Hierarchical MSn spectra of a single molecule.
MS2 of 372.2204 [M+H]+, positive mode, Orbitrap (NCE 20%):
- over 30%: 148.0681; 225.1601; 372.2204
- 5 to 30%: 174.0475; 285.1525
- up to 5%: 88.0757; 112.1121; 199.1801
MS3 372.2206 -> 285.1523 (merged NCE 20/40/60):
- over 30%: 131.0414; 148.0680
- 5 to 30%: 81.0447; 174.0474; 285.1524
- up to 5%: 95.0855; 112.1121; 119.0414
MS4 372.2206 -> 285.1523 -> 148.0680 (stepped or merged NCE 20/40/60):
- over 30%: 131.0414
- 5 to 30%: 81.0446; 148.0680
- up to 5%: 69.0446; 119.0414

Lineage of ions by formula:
C17H28F2N5O2+ -(C4H9NO)-> C13H19F2N4O+ -(C8H11NO)-> C5H8F2N3+
Provide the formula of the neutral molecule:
C17H27F2N5O2
Structure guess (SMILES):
O=C(NCc1nccn1C(F)F)NCC1(N2CCOCC2)CCCCC1
